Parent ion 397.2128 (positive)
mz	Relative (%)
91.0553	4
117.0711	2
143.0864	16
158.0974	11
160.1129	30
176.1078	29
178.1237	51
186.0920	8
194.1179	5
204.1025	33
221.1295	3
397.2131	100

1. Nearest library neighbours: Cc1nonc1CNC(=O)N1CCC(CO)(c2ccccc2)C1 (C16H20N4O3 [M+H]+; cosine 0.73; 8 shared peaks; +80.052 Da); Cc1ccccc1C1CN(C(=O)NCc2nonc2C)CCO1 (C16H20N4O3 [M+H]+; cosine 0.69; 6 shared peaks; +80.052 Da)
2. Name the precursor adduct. [M+H]+
3. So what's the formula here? C23H28N2O4
4. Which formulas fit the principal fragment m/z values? 204.1025 C12H14NO2+, 178.1237 C11H16NO+, 160.1129 C11H14N+
5. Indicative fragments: 91.0553 = benzyl/tropylium
6. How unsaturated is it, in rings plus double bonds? 11
7. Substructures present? carboxylic acid, alcohol, urea, benzene ring, pyrrolidine
8. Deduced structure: O=C(O)CCC(Cc1ccccc1)NC(=O)N1CCC(CO)(c2ccccc2)C1
9. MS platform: Bruker timsTOF Pro 2
10. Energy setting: 20 eV
11. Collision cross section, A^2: 195.8
